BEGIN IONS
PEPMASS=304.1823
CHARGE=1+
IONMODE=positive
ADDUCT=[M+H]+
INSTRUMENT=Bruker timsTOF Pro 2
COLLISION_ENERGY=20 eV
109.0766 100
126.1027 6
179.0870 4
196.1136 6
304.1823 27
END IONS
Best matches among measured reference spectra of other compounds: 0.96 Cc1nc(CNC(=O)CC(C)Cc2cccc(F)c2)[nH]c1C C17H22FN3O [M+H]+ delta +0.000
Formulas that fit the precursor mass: C17H22FN3O (+1.1 ppm), C20H21N3 (+4.9 ppm), C10H19F2N9 (+6.2 ppm); 15 CHNOPSFCl formulas within 10 ppm
So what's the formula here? C17H22FN3O
Q: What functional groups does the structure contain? amide, benzene ring, imidazole, aryl fluoride
Compound: 4-(3-fluorophenyl)-N-[2-(1H-imidazol-2-yl)propan-2-yl]-3-methylbutanamide
Give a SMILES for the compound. [nH]1ccnc1C(C)(C)NC(=O)CC(C)Cc1cccc(F)c1
